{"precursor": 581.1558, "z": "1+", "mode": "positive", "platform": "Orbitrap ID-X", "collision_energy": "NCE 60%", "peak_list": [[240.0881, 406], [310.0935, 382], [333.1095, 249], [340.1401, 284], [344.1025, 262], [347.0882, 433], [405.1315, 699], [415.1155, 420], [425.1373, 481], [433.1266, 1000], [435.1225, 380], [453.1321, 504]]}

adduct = [M+H]+
candidate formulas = C19H32O20 (-0.3 ppm), C23H26FN6O9P (+0.4 ppm), C21H32ClF3N2O9S (+2.8 ppm), C27H26Cl2N8O3 (-3.4 ppm), C30H21FN6O6 (-3.7 ppm); 421 CHNOPSFCl formulas within 5 ppm
formula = C23H26FN6O9P
rdbe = 14
class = Benzenoids > Benzene and substituted derivatives > Aniline and substituted anilines
smiles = OP(=O)(O)OCN1C(=O)C(C)(C)Oc2ccc(Nc3nc(Nc4cc(OC)c(OC)c(OC)c4)ncc3F)nc21
name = Fostamatinib
